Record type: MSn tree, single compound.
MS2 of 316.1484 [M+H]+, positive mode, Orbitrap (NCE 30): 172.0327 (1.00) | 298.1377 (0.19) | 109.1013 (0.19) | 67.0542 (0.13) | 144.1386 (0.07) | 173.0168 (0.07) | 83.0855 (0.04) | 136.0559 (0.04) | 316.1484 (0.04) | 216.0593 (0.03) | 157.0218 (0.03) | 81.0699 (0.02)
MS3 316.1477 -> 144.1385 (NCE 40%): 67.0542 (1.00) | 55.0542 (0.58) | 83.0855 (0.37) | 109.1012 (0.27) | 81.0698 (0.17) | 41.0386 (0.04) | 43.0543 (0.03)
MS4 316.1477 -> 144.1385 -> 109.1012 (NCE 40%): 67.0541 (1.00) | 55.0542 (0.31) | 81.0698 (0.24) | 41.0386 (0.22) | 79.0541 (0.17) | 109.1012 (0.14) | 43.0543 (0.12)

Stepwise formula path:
C16H24ClFNO2+ -(C8H6ClFO)-> C8H18NO+ -(H5NO)-> C8H13+
Which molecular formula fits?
C16H23ClFNO2
Putative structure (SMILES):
c1(Cl)cc(F)ccc1C(O)CNC(CO)C1CCCCC1
Which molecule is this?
2-{[2-(2-chloro-4-fluorophenyl)-2-hydroxyethyl]amino}-2-cyclohexylethan-1-ol
